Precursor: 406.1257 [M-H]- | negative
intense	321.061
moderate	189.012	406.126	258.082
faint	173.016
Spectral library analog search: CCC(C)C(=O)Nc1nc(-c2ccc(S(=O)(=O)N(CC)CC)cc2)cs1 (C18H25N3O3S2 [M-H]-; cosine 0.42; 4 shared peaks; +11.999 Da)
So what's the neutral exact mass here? 407.1337
Which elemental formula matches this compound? C19H25N3O3S2
Please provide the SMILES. O=S(=O)(c1ccc(-c2csc(NCC3CCCO3)n2)cc1)N1CCCCC1
MS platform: Bruker timsTOF Pro 2
CE: 40 eV
Collision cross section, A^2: 207.8
